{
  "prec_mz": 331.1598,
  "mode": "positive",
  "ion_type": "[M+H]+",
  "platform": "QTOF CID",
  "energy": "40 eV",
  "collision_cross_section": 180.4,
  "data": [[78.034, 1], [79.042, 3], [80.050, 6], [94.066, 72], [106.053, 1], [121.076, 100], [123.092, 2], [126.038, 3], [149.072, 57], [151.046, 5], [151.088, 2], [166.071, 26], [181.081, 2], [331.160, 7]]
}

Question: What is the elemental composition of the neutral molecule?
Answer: C17H22N4OS
Question: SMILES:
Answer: C1C(c2nc(C)cs2)CCCN1C(=O)c1ccnc(N(C)C)c1
Question: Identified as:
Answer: N,N-dimethyl-4-[3-(4-methyl-1,3-thiazol-2-yl)piperidine-1-carbonyl]pyridin-2-amine
